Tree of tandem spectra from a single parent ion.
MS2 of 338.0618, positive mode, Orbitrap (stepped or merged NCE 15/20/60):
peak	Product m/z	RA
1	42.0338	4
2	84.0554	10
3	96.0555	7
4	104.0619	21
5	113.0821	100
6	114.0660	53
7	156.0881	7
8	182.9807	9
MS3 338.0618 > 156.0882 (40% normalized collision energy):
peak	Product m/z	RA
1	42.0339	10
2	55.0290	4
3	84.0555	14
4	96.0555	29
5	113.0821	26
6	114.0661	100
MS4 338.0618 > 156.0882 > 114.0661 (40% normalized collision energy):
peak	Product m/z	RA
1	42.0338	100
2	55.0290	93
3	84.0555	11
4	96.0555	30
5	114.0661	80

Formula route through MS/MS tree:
C13H17BrN5O+ -(C8H7Br)-> C5H10N5O+ -(CH2N2)-> C4H8N3O+
{"adduct": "[M+H]+", "formula": "C13H16BrN5O", "smiles": "Cc1nc(CNC(=O)NC(C)c2ccc(Br)cc2)n[nH]1"}
